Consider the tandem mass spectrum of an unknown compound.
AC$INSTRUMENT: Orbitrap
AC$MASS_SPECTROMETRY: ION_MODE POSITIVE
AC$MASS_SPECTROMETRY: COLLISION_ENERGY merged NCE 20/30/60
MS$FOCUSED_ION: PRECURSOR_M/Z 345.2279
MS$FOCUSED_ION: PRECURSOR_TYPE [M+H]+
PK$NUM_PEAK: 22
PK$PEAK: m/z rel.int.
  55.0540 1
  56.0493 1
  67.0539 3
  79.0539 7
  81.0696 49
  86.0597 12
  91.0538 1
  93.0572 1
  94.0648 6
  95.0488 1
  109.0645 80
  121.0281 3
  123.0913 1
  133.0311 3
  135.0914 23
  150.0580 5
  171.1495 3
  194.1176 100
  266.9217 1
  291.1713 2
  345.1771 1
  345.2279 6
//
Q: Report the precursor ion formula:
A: C19H29N4O2+
Q: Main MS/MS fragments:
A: 194.1176 C11H16NO2+; 135.0914 C8H11N2+; 109.0645 C7H9O+; 86.0597 C4H8NO+; 81.0696 C6H9+
Q: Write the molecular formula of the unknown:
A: C19H28N4O2
Q: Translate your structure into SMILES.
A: Cn1nc(C2CC2)cc1CNC(=O)C1CCCCC1N1CCCC1=O
